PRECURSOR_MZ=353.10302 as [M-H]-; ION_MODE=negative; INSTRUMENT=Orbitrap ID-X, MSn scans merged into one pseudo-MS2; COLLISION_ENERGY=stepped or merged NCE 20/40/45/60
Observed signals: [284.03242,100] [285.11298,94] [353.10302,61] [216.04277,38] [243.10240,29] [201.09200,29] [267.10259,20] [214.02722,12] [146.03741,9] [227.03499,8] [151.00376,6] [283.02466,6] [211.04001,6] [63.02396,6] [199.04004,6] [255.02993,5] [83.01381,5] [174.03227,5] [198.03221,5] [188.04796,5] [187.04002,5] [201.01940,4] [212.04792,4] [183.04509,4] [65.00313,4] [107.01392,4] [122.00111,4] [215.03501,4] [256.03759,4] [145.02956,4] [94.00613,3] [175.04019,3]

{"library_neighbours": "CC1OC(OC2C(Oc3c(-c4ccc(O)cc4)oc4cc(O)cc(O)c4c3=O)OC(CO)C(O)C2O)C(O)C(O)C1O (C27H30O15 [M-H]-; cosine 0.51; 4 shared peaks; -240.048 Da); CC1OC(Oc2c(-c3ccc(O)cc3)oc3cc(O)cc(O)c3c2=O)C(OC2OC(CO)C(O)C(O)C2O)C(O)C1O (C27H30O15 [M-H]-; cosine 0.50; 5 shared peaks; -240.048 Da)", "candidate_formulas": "C20H18O6 (-0.1 ppm), C10H16F2N6O6 (+1.0 ppm), C13H24ClN2O5P (-2.4 ppm), C13H21ClF2N4OS (+2.9 ppm); 52 CHNOPSFCl formulas within 5 ppm", "formula": "C20H18O6", "fragments": "284.03242 C15H8O6-; 283.02466 C15H7O6-; 256.03759 C14H8O5-; 255.02993 C14H7O5-; 151.00376 C7H3O4-; 145.02956 C9H5O2-; 107.01392 C6H3O2-; 63.02396 C5H3-", "rdbe": "12", "np_class": "Shikimates and Phenylpropanoids > Isoflavonoids > Isoflavones", "smiles": "CC(C)=CCc1c(O)ccc(-c2coc3cc(O)cc(O)c3c2=O)c1O", "name": "Licoisoflavone A"}
